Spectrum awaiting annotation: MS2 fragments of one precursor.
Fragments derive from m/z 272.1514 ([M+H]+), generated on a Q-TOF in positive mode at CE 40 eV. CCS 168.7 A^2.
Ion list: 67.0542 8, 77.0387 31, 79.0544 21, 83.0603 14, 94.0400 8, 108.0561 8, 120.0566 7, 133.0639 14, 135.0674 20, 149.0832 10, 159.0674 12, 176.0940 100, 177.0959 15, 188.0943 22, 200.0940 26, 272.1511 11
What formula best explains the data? C14H17N5O. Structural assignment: Cc1ccn(-c2ccc(NCC3C4COCC34)nn2)n1.
